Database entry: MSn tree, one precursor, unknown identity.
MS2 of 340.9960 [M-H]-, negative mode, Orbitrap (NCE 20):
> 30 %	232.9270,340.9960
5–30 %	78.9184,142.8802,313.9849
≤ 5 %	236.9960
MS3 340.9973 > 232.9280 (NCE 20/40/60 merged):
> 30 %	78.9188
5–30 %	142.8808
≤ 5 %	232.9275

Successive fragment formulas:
C13H14BrN2O2S- -(C6H8N2)-> C7H6BrO2S-
formula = C13H15BrN2O2S
smiles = Cc1cccc(S(=O)(=O)NC2(C#N)CC2(C)C)c1Br
